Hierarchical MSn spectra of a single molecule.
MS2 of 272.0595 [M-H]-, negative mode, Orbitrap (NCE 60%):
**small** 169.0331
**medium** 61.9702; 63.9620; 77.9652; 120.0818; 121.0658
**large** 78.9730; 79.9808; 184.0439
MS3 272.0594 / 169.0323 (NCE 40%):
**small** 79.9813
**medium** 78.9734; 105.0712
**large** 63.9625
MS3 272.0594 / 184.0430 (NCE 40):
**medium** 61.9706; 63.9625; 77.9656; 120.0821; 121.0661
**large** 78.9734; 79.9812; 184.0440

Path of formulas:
C11H14NO5S-, minus C3H5NO3 gives C8H9O2S-
C11H14NO5S-, minus C3H4O3 gives C8H10NO2S-
{"formula": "C11H15NO5S", "smiles": "Cc1ccc(S(=O)(=O)NCC(O)C(=O)O)c(C)c1"}
